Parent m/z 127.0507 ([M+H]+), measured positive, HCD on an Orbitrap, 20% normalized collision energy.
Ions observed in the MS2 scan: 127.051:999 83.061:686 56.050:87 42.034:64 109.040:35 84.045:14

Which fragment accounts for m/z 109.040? C5H5N2O+
Losses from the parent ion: H2O (water) to 109.040; CO2 (carbon dioxide) to 83.061
Anyone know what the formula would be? C5H6N2O2
Report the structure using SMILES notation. Cc1[nH]ncc1C(=O)O
